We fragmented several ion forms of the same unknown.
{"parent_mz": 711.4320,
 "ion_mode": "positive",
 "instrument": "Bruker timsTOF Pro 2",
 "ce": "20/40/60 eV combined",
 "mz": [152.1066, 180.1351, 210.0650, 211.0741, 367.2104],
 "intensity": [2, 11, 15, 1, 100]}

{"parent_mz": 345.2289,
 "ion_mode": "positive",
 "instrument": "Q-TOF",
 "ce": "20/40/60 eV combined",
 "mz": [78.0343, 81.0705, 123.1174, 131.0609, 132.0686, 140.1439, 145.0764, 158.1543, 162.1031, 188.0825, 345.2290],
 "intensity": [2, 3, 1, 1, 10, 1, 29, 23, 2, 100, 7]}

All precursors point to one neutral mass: 344.2214 from 711.4320 as [2M+Na]+; 344.2216 from 345.2289 as [M+H]+.
Q: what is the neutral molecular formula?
C19H28N4O2
Fragment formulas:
from the [M+H]+ precursor, 188.0825 C10H10N3O+, 158.1543 C9H20NO+, 145.0764 C9H9N2+, 132.0686 C8H8N2+
Annotation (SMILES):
CC(C)CC1(CO)CCCN1C(=O)NCCc1cn2ccccc2n1
